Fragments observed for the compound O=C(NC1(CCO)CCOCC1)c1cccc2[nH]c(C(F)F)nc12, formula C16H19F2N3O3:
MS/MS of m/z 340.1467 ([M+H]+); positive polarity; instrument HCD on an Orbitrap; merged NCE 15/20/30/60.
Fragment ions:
79.0539 3 C6H7+
81.0696 7 C6H9+
91.0539 3 C7H7+
95.0488 3 C6H7O+
167.0418 2 C8H5F2N2+
185.0525 3
193.0412 5
195.0480 13
212.0632 100 C9H8F2N3O+
213.0476 87
322.1363 2 C16H18F2N3O2+
340.1463 10 C16H20F2N3O3+
